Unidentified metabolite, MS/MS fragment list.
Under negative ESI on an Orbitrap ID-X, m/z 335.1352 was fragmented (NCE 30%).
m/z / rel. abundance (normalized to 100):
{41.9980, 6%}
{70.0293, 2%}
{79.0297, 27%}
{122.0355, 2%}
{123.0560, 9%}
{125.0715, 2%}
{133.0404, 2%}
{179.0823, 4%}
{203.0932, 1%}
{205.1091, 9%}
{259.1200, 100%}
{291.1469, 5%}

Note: [M-H]- assumed; M = 335.1352 + 1.0073 = 336.1425 Da.
There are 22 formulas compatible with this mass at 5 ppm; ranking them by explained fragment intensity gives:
C15H20N4O5 -2.7 ppm, 97%
C10H21ClN8O3 -0.1 ppm, 89%
C13H22F2N4O2S -2.0 ppm, 37%
C13H19F3N4O3 +4.6 ppm, 37%
Fragment-based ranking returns C15H20N4O5; error = -2.7 ppm, RDBE = 8.
My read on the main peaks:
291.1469 C14H19N4O3-, loss of carbon dioxide (CO2)
259.1200 C13H15N4O2-, loss of C2H4O3
205.1091 C10H13N4O-, loss of C5H6O4
179.0823 C9H11N2O2-, loss of C6H8N2O3
123.0560 C6H7N2O-, loss of C9H12N2O4
79.0297 C4H3N2-, loss of C11H16N2O5
41.9980 CNO-, loss of C14H19N3O4; cyanate
Bond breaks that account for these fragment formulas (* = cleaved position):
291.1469 *c1cnc(C(=O)NC2CCN(C(=O)CCOC)CC2)cn1
259.1200 *CCC(=O)N1CCC(NC(=O)c2cnc(*)cn2)CC1
205.1091 *c1cnc(C(=O)NC2CCN(*)CC2)cn1
179.0823 *CCC(=O)N1CCC(NC(*)=O)CC1
Answer: C15H20N4O5, COCCC(=O)N1CCC(NC(=O)c2cnc(C(=O)O)cn2)CC1
